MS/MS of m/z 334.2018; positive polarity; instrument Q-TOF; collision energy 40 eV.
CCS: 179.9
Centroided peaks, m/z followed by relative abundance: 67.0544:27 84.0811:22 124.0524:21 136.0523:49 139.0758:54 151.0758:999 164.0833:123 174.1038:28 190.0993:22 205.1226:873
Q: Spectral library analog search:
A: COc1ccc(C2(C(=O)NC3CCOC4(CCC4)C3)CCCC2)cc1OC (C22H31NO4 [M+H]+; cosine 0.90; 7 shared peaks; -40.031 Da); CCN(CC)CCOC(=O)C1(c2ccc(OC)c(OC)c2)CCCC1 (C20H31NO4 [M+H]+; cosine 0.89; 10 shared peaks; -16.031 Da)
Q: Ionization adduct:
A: [M+H]+
Q: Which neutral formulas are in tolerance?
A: C19H27NO4 (+1.5 ppm), C16H28FNO5 (-1.9 ppm), C12H24F5N5 (-2.0 ppm), C17H32FNS2 (-4.5 ppm), C13H28N5O3P (+4.6 ppm); 21 CHNOPSFCl formulas within 10 ppm
Q: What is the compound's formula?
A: C19H27NO4
Q: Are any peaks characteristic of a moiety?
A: 84.0811 = tetrahydropyridinium (piperidine type)
Q: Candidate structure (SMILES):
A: COc1ccc(C2(C(=O)N3CCC(O)CC3)CCCC2)cc1OC
